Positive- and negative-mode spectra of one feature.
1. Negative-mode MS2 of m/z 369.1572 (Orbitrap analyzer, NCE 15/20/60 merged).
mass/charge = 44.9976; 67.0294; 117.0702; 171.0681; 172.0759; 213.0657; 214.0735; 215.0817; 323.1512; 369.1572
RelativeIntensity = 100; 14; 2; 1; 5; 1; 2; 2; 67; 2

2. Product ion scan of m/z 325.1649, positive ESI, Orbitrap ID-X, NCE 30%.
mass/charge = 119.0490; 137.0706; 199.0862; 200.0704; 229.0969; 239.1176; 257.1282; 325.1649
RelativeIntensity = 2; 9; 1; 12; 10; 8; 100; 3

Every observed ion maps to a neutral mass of 324.1590 from 369.1572 as [M+HCOO]-, 324.1576 from 325.1649 as [M+H]+.
Question: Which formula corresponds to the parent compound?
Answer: C18H20N4O2
Question: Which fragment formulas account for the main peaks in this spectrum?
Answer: from the [M+HCOO]- precursor, 323.1512 C18H19N4O2-
Question: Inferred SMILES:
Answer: c1(-c2cc(CC(=O)NCCCn3ccnc3)no2)ccc(C)cc1
